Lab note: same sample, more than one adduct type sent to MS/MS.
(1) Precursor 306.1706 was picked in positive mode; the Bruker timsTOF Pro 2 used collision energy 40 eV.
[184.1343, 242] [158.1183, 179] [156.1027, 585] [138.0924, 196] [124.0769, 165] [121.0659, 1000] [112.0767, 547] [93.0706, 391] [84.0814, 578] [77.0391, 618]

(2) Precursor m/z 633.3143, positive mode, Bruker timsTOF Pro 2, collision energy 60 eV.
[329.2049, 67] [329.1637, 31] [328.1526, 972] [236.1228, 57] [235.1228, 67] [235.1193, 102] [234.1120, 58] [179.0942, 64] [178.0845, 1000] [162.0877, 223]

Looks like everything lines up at 305.1633 from 306.1706 as [M+H]+; 305.1625 from 633.3143 as [2M+Na]+ neutral.
1. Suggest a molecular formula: C17H23NO4
2. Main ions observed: from the [M+H]+ precursor, 156.1027 C8H14NO2+; 121.0659 C8H9O+; 112.0767 C6H10NO+; 84.0814 C5H10N+; 77.0391 C6H5+
3. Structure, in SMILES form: CCOC(=O)C1CCCN(C(=O)C(C)Oc2ccccc2)C1
4. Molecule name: ethyl 1-(2-phenoxypropanoyl)piperidine-3-carboxylate
